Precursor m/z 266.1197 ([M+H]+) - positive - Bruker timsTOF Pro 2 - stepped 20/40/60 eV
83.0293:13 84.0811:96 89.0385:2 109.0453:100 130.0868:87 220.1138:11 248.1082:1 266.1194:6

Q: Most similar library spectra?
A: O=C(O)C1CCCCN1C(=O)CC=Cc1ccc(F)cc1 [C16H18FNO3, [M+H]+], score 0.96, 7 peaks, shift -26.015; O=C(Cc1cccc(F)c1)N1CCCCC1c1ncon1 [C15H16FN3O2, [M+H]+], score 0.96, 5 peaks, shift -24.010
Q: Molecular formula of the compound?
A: C14H16FNO3
Q: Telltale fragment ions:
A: 109.0453 = fluorobenzyl, 84.0811 = tetrahydropyridinium (piperidine type)
Q: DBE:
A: 7
Q: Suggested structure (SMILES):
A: O=C(O)C1CCCCN1C(=O)Cc1ccc(F)cc1
